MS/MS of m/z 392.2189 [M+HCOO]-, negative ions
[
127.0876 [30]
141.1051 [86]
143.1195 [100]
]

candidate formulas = C19H29N3O3 (-0.6 ppm), C13H30N7O2P (+2.4 ppm), C18H34ClNO3 (-5.8 ppm); 18 CHNOPSFCl formulas within 10 ppm
formula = C19H29N3O3
groups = amide, methoxy, urea, benzene ring
smiles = COc1cccc(C2CC(NC(=O)N(CCNC(C)=O)C(C)C)C2)c1
instrument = Bruker timsTOF Pro 2
collision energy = 60 eV
ccs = 205.3
